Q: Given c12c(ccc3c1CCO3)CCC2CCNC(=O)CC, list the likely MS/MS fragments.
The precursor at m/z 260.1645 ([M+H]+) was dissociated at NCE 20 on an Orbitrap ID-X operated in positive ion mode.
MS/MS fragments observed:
MZ	57.0333	159.0805	161.0961	187.1119	204.1385	260.1651
I(rel)	4	6	6	14	100	34
ion	C3H5O+	C11H11O+	C11H13O+	C13H15O+	C13H18NO+	C16H22NO2+
